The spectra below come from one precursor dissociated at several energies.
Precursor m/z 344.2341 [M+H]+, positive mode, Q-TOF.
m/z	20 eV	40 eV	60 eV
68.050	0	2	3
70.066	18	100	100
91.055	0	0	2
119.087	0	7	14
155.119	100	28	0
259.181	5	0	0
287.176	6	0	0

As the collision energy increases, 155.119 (C8H15N2O+) gives way to 70.066 (C4H8N+) as the dominant ion.
Q: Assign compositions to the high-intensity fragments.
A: 155.119 C8H15N2O+; 119.087 C9H11+; 70.066 C4H8N+
Q: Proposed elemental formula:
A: C20H29N3O2
Q: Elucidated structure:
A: Cc1ccc(CC(C)NC(=O)N2CCCC2C(=O)NC2CC2)c(C)c1
